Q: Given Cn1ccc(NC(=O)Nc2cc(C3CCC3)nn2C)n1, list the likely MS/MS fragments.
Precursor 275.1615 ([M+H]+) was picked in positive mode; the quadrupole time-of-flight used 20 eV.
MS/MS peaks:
* 98.072:72 C4H8N3+
* 124.051:3 C5H6N3O+
* 150.067:6 C7H8N3O+
* 152.119:17 C8H14N3+
* 178.098:100 C9H12N3O+
* 275.162:26 C13H19N6O+
CCS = 168.0
